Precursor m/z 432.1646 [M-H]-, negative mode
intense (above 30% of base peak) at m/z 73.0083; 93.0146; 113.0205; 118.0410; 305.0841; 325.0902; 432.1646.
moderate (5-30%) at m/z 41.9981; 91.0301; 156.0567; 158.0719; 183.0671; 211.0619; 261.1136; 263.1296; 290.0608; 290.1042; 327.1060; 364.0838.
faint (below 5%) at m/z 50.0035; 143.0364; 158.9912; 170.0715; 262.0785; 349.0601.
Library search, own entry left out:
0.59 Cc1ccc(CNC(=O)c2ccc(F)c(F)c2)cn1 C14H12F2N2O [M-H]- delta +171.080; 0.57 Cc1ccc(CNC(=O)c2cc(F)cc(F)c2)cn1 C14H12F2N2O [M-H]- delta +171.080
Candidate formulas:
C12H29Cl2N9O4 (-0.2 ppm), C24H21F2N5O (+1.1 ppm), C10H25ClF5N9O2 (-4.9 ppm); 77 CHNOPSFCl formulas within 5 ppm
Molecular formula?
C24H21F2N5O
Annotated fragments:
325.0902 C17H11F2N4O-; 305.0841 C17H10FN4O-; 263.1296 C16H15N4-; 211.0619 C11H7N4O-; 118.0410 C6H4N3-; 113.0205 C6H3F2-; 93.0146 C6H2F-; 73.0083 C6H-
Molecular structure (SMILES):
O=C(c1cc(F)ccc1F)N1CCC2(C1)Nc1cccnc1N=C2NCc1ccccc1
Instrument:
Orbitrap ID-X, MSn scans merged into one pseudo-MS2
CE:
NCE 20/40/45/60 merged
